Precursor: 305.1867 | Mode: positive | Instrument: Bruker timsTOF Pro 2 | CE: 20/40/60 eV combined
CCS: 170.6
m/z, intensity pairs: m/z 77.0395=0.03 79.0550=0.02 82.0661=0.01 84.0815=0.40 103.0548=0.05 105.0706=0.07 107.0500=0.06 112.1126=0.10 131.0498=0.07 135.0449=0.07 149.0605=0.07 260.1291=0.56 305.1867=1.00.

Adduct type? [M+H]+. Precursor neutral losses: C2H7N (dimethylamine or ethylamine) to 260.1291. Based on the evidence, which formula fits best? C17H24N2O3. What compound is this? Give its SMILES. CN(C)CC1(NC(=O)CCc2ccc(C(=O)O)cc2)CCC1. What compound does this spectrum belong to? 4-[2-({1-[(dimethylamino)methyl]cyclobutyl}carbamoyl)ethyl]benzoic acid.
